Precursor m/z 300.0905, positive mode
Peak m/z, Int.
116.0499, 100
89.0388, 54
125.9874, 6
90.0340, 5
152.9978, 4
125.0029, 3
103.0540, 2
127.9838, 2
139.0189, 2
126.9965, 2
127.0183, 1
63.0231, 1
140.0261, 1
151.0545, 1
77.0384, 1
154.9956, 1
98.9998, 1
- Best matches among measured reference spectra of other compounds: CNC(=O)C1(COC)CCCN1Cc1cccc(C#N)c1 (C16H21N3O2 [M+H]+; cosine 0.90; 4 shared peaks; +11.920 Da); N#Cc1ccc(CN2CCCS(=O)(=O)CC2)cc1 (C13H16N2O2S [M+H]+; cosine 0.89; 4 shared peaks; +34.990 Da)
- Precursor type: [M+H]+
- Write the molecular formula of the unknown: C16H14ClN3O
- Assign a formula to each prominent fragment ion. 116.0499 C8H6N+; 90.0340 C6H4N+; 89.0388 C7H5+
- Can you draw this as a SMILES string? CNC(=O)c1ccc(NCc2ccc(C#N)cc2)cc1Cl
- Instrument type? Bruker timsTOF Pro 2
- CE: 60 eV
- Collision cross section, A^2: 176.3
